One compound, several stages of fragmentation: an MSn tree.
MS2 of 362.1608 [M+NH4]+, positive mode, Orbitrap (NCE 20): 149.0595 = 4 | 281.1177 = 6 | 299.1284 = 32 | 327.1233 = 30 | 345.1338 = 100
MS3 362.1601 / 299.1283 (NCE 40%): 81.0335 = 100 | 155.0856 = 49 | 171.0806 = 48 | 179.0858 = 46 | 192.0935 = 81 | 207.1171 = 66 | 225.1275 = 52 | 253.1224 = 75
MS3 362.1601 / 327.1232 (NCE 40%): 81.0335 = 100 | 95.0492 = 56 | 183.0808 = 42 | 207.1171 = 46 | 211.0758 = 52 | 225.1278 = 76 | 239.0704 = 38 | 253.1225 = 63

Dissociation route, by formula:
C19H24NO6+, minus CH5NO2 gives C18H19O4+
C19H24NO6+, minus H5NO gives C19H19O5+
{"formula": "C19H20O6", "np_class": "Terpenoids / Diterpenoids / Colensane and Clerodane diterpenoids", "smiles": "CC1C(O)C2OC(=O)C3=C2C(CCC3)C12CC(c1ccoc1)OC2=O", "name": "Teucrin A"}
